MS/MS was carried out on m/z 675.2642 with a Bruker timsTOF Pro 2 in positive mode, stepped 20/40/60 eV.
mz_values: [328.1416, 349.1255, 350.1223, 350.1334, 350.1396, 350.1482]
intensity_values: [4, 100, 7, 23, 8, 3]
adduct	[2M+Na]+
formula	C17H18N4O3
precursor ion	C34H36N8NaO6+
